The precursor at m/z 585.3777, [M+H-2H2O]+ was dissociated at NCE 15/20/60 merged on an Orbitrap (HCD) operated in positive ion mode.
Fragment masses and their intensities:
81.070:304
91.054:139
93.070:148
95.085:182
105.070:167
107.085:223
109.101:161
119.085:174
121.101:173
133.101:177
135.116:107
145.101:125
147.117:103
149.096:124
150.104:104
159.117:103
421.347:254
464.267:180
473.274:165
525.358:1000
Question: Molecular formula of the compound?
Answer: C35H56O9
Question: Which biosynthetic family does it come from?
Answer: Terpenoids; Triterpenoids
Question: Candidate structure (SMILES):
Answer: C12(C)CCC3C(C)(C)C(OC(=O)CC(=O)O)CCC3(C)C1CC(OC(C)=O)C1C2(C)CCC1(O)C(C)(O)CCC(O)C(=C)C
Question: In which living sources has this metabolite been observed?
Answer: Betula pendula
